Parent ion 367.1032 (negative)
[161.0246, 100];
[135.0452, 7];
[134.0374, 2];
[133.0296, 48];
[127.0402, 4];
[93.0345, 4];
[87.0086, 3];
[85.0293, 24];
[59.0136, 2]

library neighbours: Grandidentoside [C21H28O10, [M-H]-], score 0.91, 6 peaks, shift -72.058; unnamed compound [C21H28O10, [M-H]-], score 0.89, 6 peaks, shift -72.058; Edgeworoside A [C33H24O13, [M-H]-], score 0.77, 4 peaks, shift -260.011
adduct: [M-H]-
neutral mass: 368.1107
formula: C17H20O9
precursor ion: C17H19O9-
fragments: 161.0246 C9H5O3-, 135.0452 C8H7O2-, 133.0296 C8H5O2-, 93.0345 C6H5O-, 85.0293 C4H5O2-
diagnostic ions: 59.0136 = acetate or sugar cross-ring ion
rdbe: 8
class: Organic oxygen compounds > Organooxygen compounds > Alcohols and polyols
np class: Shikimates and Phenylpropanoids; Phenylpropanoids (C6-C3)
smiles: COC(=O)C1(O)CC(O)C(O)C(OC(=O)C=Cc2ccc(O)c(O)c2)C1
instrument: Orbitrap ID-X
collision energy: NCE 60
